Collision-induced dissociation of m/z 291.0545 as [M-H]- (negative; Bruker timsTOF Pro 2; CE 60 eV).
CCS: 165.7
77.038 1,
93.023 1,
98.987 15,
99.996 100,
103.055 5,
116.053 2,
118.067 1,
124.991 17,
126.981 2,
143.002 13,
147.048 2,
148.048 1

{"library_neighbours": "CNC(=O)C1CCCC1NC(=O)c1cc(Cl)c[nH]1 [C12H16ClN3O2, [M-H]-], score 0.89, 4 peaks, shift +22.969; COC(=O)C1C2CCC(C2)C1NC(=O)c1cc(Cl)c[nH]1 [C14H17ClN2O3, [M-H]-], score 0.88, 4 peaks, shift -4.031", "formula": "C14H13ClN2O3", "precursor_ion": "C14H12ClN2O3-", "smiles": "O=C(NC(Cc1ccccc1)C(=O)O)c1cc(Cl)c[nH]1"}
